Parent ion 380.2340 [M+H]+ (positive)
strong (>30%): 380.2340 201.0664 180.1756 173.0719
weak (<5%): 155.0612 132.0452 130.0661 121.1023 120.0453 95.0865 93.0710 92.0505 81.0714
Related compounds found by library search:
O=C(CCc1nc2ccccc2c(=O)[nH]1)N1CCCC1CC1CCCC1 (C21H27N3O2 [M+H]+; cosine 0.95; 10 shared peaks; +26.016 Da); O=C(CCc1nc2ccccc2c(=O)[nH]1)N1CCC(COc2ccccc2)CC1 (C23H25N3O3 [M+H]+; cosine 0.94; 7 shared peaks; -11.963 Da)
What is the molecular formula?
C23H29N3O2
Give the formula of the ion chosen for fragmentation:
C23H30N3O2+
Fragment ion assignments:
201.0664 C11H9N2O2+; 180.1756 C12H22N+; 173.0719 C10H9N2O+
What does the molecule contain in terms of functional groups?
amide; benzene ring; pyrrolidine; pyrimidine
Proposed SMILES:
O=C(CCc1nc2ccccc2c(=O)[nH]1)N1CCCC1CC1CC2CCC1C2
What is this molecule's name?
2-{3-[2-({bicyclo[2.2.1]heptan-2-yl}methyl)pyrrolidin-1-yl]-3-oxopropyl}-3,4-dihydroquinazolin-4-one
Which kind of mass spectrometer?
Bruker timsTOF Pro 2
Energy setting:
20/40/60 eV combined
Collision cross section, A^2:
199.9
